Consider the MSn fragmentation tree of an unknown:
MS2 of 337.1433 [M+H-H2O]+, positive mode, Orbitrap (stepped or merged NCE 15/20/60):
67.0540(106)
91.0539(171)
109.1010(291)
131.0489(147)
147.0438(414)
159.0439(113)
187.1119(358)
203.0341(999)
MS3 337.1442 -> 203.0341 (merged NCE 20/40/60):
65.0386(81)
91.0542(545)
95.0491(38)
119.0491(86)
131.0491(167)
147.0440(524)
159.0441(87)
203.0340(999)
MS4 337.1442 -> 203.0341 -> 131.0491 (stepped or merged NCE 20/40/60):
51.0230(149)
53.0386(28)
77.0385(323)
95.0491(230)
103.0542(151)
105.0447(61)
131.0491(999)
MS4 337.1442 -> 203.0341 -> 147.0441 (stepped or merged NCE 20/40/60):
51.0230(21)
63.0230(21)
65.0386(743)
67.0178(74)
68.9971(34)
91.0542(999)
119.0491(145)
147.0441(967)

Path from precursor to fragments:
C21H21O4+ -(C10H14)-> C11H7O4+ -(C2O2)-> C9H7O2+
formula: C21H22O5
np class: Shikimates and Phenylpropanoids > Coumarins
smiles: C(C)(C)=CC(O)CC(C)=CCOc1c2ccoc2cc2oc(=O)ccc12
name: Notopterol
main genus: Hansenia
